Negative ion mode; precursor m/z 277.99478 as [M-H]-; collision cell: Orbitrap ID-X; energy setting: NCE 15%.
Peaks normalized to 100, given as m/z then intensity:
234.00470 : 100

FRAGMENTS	234.00470 C8H4ClF3N3-
FORMULA	C9H5ClF3N3O2
GROUPS	carboxylic acid, pyrazole, pyrimidine, trifluoromethyl, aryl chloride
SMILES	Cc1cc(C(F)(F)F)n2nc(C(=O)O)c(Cl)c2n1
